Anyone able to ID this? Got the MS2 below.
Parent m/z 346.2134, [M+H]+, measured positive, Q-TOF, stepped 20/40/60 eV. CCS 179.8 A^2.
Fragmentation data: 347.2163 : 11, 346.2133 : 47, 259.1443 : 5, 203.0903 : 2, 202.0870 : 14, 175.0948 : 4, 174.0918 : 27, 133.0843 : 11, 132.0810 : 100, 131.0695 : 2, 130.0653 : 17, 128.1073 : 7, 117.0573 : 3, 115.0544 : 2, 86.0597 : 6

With [M+H]+ as the ion type, we get M = 346.2134 - 1.0073 = 345.2061.
A 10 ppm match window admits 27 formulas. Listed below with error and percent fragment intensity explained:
C12H27N9OS +0.6 ppm, 58%
C19H27N3O3 +2.6 ppm, 84%
C17H24FN7 -4.6 ppm, 58%
C24H27NO -9.1 ppm, 74%
The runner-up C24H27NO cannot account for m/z 202.0870, which C19H27N3O3 explains as C12H12NO2+.
Final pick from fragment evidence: C19H27N3O3, at +2.6 ppm, RDBE 8.
Product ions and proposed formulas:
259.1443 C15H19N2O2+, loss of morpholine (C4H9NO)
202.0870 C12H12NO2+, loss of C7H16N2O
174.0918 C11H12NO+, loss of C8H16N2O2
132.0810 C9H10N+, loss of C10H18N2O3
130.0653 C9H8N+, loss of C10H20N2O3
128.1073 C7H14NO+, loss of C12H14N2O2
86.0597 C4H8NO+, loss of C15H20N2O2
The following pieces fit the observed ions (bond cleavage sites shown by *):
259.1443 *CC(C)NC(=O)C1Cc2ccccc2CN1C(C)=O
202.0870 *C(=O)C1Cc2ccccc2CN1C(C)=O
174.0918 *C1Cc2ccccc2CN1C(C)=O
132.0810 *C1Cc2ccccc2CN1*
Compound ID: (3S)-2-acetyl-N-[1-(morpholin-4-yl)propan-2-yl]-1,2,3,4-tetrahydroisoquinoline-3-carboxamide; molecular formula C19H27N3O3; SMILES CC(=O)N1Cc2ccccc2CC1C(=O)NC(C)CN1CCOCC1
